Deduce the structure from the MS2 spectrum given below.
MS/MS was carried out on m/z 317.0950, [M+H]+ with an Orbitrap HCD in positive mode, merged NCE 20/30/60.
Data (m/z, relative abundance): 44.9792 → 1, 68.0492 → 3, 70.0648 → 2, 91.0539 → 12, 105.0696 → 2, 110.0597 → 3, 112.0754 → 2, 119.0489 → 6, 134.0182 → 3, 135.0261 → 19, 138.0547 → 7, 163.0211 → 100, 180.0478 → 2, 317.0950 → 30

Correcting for [M+H]+, the parent compound comes out at 317.0950 - 1.0073 = 316.0877 Da.
Candidates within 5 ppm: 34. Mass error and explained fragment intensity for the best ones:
C16H16N2O3S -1.4 ppm, 100%
C10H17N6O2PS +1.9 ppm, 100%
C9H13FN8O2S +3.5 ppm, 100%
Coverage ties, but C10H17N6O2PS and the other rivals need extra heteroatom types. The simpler C16H16N2O3S is right (-1.4 ppm; RDBE 10).
Fragments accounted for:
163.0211 C9H7OS+, loss of C7H10N2O2
138.0547 C7H8NO2+, loss of C9H9NOS
135.0261 C8H7S+, loss of C8H10N2O3
134.0182 C8H6S+, loss of C8H11N2O3
68.0492 C4H6N+, loss of C12H11NO3S
Substructure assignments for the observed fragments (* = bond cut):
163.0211 *Cc1cc(-c2ccco2)cs1
138.0547 *C(=O)Cc1c(C)noc1C
The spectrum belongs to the C16H16N2O3S compound Cc1noc(C)c1CC(=O)NCc1cc(-c2ccco2)cs1.
